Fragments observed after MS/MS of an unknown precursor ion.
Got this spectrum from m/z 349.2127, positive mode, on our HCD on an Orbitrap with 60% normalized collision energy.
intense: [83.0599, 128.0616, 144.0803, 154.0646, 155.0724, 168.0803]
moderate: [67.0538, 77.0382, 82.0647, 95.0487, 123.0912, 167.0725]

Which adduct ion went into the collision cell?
[M+H]+
Predicted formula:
C20H24N6
Does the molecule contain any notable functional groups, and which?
tertiary amine; benzene ring; pyrrolidine; imidazole
Any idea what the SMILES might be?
Cn1ccnc1C1CCN(Cc2nnn(-c3ccccc3)c2C2CC2)C1
